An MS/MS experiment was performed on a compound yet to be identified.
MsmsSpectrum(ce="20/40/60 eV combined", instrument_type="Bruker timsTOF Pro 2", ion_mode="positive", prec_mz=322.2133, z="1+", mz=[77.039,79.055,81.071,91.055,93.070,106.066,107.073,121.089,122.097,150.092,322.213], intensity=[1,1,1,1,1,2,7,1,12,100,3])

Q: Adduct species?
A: [M+H]+
Q: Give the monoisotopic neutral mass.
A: 321.2052
Q: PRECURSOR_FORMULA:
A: C17H28N3O3+
Q: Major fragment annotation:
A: 150.092 C9H12NO+; 122.097 C8H12N+; 107.073 C7H9N+
Q: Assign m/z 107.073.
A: C7H9N+
Q: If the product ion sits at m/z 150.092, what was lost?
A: C8H16N2O2
Q: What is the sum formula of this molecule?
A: C17H27N3O3
Q: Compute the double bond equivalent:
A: 6
Q: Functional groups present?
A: amide; alcohol; methoxy; tertiary amine; pyridine; piperidine
Q: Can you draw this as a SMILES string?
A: CNC(=O)CC1(O)CCCN(Cc2c(C)cc(OC)nc2C)C1
